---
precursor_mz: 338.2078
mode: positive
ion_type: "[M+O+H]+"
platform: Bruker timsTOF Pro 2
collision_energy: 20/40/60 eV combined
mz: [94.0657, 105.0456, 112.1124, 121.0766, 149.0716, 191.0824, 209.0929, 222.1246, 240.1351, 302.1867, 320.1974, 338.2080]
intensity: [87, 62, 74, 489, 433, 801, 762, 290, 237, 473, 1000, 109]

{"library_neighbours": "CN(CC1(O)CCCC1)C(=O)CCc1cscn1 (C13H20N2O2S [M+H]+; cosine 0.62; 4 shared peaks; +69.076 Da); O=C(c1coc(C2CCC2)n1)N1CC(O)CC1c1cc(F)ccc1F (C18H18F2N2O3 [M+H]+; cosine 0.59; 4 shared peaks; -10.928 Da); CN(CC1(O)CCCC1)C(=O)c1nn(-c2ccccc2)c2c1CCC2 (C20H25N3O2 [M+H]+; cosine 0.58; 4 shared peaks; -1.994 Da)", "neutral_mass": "321.2052", "formula": "C17H27N3O3", "neutral_losses": "H2O (water) to 320.1974; H4O2 (two waters) to 302.1867", "smiles": "CC1Cc2c(C(=O)N(C)CC3(O)CCCC3)nn(C)c2C(C)O1"}
